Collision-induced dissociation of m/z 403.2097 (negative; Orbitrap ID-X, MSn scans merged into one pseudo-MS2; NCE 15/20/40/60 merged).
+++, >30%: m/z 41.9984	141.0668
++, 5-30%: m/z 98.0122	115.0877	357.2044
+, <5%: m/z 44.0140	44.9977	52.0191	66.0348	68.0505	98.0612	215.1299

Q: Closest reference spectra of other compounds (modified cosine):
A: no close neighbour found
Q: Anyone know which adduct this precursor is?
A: [M+HCOO]-
Q: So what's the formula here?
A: C18H26N6O2
Q: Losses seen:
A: CH2O2 (formic acid from the adduct) to 357.2044
Q: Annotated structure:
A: CCCc1c(NC(=O)NC(CCC)C(N)=O)cnn1-c1cc(C)ccn1
